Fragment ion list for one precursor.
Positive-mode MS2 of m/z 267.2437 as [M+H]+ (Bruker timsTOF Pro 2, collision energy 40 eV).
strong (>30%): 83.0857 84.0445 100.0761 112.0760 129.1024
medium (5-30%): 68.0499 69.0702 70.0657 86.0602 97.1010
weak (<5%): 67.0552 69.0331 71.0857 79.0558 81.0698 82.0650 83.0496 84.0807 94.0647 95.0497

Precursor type [M+H]+; M(neutral) = 267.2437 - 1.0073 = 266.2364 Da.
Filtering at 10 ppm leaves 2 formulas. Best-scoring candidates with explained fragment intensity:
C16H30N2O +2.3 ppm, 100%
C9H27FN8 +8.1 ppm, 0%
C16H30N2O explains the most fragment signal, so it is taken as the formula (+2.3 ppm, 3 rings plus double bonds).
Product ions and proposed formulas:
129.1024 C6H13N2O+, loss of C10H18
112.0760 C6H10NO+, loss of C10H21N
100.0761 C5H10NO+, loss of C11H21N
97.1010 C7H13+, loss of C9H18N2O
84.0445 C4H6NO+, loss of C12H25N
83.0857 C6H11+, loss of C10H20N2O
69.0702 C5H9+, loss of C11H22N2O
The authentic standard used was 5-{2-[(3,3,5,5-tetramethylcyclohexyl)amino]ethyl}pyrrolidin-2-one, C16H30N2O, SMILES CC1(C)CC(NCCC2CCC(=O)N2)CC(C)(C)C1.
